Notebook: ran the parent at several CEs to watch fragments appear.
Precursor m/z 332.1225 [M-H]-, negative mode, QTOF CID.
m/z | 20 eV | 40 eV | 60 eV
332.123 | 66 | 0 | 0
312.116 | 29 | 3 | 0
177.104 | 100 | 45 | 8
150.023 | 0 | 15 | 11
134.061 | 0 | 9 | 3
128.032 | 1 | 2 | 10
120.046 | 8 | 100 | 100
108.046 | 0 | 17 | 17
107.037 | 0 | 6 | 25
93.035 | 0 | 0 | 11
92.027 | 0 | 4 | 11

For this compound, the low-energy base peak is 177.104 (C10H13N2O-) and the high-energy base peak is 120.046 (C7H6NO-).
1. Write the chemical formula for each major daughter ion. 312.116 C17H15FN3O2-, 177.104 C10H13N2O-, 150.023 C7H3FN2O-, 128.032 C6H4F2N-, 120.046 C7H6NO-, 108.046 C6H6NO-, 107.037 C6H5NO-, 93.035 C6H5O-
2. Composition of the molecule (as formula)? C17H17F2N3O2
3. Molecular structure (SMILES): O=C(Nc1ccc(F)cc1F)N1CCN(c2cccc(O)c2)CC1
4. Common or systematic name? N-(2,4-difluorophenyl)-4-(3-hydroxyphenyl)piperazine-1-carboxamide
